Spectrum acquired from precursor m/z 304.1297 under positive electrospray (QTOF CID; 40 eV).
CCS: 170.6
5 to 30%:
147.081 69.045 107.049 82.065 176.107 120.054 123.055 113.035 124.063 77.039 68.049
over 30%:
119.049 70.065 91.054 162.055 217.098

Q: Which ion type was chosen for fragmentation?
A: [M+H]+
Q: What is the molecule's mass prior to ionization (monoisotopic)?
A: 303.1219
Q: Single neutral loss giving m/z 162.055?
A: C6H10N2O2
Q: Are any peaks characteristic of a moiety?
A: 77.039 = phenyl; 70.065 = pyrrolinium (proline/pyrrolidine immonium)
Q: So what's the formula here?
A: C15H17N3O4
Q: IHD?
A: 9
Q: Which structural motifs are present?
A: amide, benzene ring, pyrrolidine
Q: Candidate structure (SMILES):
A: Cc1nn(CC(=O)N2CCC(Oc3ccccc3)C2)c(=O)o1
Q: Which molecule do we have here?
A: 5-methyl-3-{2-oxo-2-[(3S)-3-phenoxypyrrolidin-1-yl]ethyl}-2,3-dihydro-1,3,4-oxadiazol-2-one
